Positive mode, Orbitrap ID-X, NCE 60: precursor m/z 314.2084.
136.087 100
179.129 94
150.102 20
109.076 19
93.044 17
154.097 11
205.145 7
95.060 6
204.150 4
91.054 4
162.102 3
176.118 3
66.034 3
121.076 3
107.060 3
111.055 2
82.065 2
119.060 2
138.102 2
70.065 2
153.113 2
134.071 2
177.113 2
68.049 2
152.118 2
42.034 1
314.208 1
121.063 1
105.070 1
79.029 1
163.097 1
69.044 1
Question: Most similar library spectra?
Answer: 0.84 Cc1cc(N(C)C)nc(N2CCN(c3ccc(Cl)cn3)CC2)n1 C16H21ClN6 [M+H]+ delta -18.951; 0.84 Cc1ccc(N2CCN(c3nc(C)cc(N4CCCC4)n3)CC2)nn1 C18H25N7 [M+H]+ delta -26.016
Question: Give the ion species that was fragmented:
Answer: [M+H]+
Question: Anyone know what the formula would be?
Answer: C16H23N7
Question: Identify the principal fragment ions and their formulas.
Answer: 179.129 C9H15N4+; 150.102 C8H12N3+; 136.087 C7H10N3+
Question: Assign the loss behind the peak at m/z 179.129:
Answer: C7H9N3
Question: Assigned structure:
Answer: Cc1cc(N(C)C)nc(N2CCN(c3nccnc3C)CC2)n1
